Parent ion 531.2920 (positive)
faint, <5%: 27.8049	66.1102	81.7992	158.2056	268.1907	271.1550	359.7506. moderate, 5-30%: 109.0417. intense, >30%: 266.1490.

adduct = [2M+H]+
neutral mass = 265.1426
formula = C13H19N3O3
fragments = 266.1490 C13H20N3O3+
smiles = Cn1cc(C(=O)N2CCCC(CCC(=O)O)C2)cn1
name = 3-[1-(1-methyl-1H-pyrazole-4-carbonyl)piperidin-3-yl]propanoic acid
instrument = Bruker timsTOF Pro 2
collision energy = 20/40/60 eV combined
ccs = 213.4
